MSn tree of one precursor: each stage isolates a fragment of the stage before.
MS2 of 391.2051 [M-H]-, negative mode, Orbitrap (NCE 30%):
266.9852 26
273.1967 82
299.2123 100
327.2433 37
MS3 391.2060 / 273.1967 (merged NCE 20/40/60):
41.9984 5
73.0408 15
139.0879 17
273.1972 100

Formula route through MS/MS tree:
C21H31N2O3S-, minus C4H6O2S gives C17H25N2O-
FORMULA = C21H32N2O3S
SMILES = C1CCC(NC(=O)CN2CCS(=O)(=O)CC2)(c2ccc(C(C)(C)C)cc2)C1
